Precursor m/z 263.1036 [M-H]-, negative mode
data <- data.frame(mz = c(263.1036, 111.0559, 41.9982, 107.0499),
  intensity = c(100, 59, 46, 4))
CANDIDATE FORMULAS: C13H16N2O4 (-0.5 ppm), C13H22ClFS (-2.3 ppm), C7H17N6O3P (+3.4 ppm); 8 CHNOPSFCl formulas within 5 ppm
FORMULA: C13H16N2O4
FRAGMENTS: 111.0559 C5H7N2O-, 107.0499 C7H7O-, 41.9982 CNO-
SMILES: O=C(O)C1CN(C(=O)OCc2ccccc2)CCN1
INSTRUMENT: Orbitrap ID-X
COLLISION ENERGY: stepped or merged NCE 20/30/60
